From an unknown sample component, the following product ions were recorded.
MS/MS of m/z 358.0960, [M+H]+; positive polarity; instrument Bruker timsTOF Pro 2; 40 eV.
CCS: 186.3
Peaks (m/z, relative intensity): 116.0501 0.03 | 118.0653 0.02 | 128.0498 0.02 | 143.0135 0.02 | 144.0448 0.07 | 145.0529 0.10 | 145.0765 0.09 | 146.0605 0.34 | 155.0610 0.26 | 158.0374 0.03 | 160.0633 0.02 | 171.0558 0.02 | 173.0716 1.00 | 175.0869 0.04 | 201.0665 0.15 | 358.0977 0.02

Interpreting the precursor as [M+H]+ gives M = 358.0960 - 1.0073, i.e. 357.0887 Da.
102 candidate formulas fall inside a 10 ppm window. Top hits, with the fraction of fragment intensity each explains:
C13H13F2N5O5 +0.7 ppm, 100%
C18H16ClN3O3 +2.0 ppm, 100%
C16H15N5O3S -2.3 ppm, 100%
C17H16N3O4P +2.5 ppm, 100%
The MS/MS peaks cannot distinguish C18H16ClN3O3 from C13H13F2N5O5. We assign C18H16ClN3O3 (+2.0 ppm error, RDBE 12).
With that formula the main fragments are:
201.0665 C11H9N2O2+, loss of C7H8ClNO
175.0869 C10H11N2O+, loss of C8H6ClNO2
173.0716 C10H9N2O+, loss of C8H8ClNO2
158.0374 C7H9ClNO+, loss of C11H8N2O2
155.0610 C10H7N2+, loss of C8H10ClNO3
146.0605 C9H8NO+, loss of C9H9ClN2O2
145.0765 C9H9N2+, loss of C9H8ClNO3
144.0448 C9H6NO+, loss of C9H11ClN2O2
116.0501 C8H6N+, loss of C10H11ClN2O3
The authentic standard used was N-(4-chloro-3-methoxyphenyl)-2-(3-methyl-4-oxo-3,4-dihydrophthalazin-1-yl)acetamide, C18H16ClN3O3, SMILES COc1cc(NC(=O)Cc2nn(C)c(=O)c3ccccc23)ccc1Cl.
